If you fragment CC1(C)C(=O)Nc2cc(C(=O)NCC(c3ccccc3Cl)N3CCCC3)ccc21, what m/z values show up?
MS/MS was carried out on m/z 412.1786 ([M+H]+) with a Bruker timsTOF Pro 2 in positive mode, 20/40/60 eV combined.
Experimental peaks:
mz	int	assignment
412.1792	38	C23H27ClN3O2+
341.1061	39	C19H18ClN2O2+
188.0718	100	C11H10NO2+
173.0480	3
160.0765	26	C10H10NO+
145.0530	4
132.0816	4	C9H10N+
117.0580	3	C8H7N+
Collision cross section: 206.6
